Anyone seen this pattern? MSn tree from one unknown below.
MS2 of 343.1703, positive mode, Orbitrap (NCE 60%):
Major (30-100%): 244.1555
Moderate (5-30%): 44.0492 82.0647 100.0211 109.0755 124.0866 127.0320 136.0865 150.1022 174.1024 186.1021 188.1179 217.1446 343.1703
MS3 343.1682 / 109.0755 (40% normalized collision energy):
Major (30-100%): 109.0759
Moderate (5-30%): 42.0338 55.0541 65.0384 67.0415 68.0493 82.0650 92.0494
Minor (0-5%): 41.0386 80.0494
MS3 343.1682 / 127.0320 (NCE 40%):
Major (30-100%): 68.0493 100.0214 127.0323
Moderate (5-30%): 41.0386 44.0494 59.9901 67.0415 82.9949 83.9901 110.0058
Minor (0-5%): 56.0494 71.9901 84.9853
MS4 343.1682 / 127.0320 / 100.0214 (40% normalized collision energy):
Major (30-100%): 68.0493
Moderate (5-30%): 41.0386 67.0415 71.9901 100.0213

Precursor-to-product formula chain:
C17H23N6S+, minus C11H14N4S gives C6H9N2+
C17H23N6S+, minus C12H16N4 gives C5H7N2S+, minus CHN gives C4H6NS+
Q: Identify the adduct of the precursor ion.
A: [M+H]+
Q: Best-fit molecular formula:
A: C17H22N6S
Q: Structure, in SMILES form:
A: Cc1ncnc(N2CC3CN(c4nc(C5CC5)ns4)CC3C2)c1C
